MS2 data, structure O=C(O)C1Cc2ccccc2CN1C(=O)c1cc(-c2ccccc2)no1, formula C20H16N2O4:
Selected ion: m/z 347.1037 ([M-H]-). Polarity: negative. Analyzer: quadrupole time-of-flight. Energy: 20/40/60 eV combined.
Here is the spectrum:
347.1051|89%,
303.1144|10%,
200.0718|100%,
172.0770|13%,
172.0403|68%,
130.0664|33%,
96.0095|44%
CCS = 188.2
